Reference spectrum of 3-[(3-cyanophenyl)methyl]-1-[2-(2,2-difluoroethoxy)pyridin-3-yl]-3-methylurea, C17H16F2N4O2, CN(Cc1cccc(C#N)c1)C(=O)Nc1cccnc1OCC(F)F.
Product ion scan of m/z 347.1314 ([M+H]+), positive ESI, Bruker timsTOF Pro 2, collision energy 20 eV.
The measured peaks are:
S [> 30 %]: 201.048 [C8H7F2N2O2+] 347.132 [C17H17F2N4O2+] | M [5–30 %]: 147.093 116.050
CCS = 174.9
